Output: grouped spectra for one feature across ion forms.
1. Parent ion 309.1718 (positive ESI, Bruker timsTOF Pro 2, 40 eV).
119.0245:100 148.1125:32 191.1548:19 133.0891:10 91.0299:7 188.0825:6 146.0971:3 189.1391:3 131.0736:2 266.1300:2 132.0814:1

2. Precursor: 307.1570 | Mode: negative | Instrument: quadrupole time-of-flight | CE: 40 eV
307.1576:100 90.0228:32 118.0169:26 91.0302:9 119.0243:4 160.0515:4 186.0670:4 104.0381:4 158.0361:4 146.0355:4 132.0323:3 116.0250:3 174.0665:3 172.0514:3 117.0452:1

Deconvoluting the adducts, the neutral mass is 308.1645 from 309.1718 as [M+H]+; 308.1643 from 307.1570 as [M-H]-.
formula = C18H20N4O
fragments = from the [M+H]+ precursor, 191.1548 C12H19N2+; 148.1125 C10H14N+; 133.0891 C9H11N+; 119.0245 C6H3N2O+; 91.0299 C5H3N2+
smiles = Cc1ccc(C)c(N2CCN(C(=O)c3c[nH]c(C#N)c3)CC2)c1
